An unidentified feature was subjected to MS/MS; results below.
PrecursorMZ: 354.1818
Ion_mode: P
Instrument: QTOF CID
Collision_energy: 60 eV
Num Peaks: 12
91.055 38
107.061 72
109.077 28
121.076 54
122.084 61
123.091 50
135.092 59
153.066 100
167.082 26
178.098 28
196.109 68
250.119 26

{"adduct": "[M+H]+", "neutral_mass": "353.1739", "precursor_ion": "C20H24N3O3+", "fragments": "196.109 C9H14N3O2+; 153.066 C7H9N2O2+; 135.092 C8H11N2+; 123.091 C7H11N2+; 122.084 C7H10N2+; 121.076 C7H9N2+; 107.061 C6H7N2+; 91.055 C7H7+", "diagnostic_ions": "91.055 = benzyl/tropylium", "formula": "C20H23N3O3", "rdbe": "11", "groups": "carboxylic acid, amide, benzene ring, pyrrolidine, imidazole", "smiles": "Cn1cncc1C1CN(C(=O)C2CC(c3ccccc3)C2)CC1C(=O)O"}
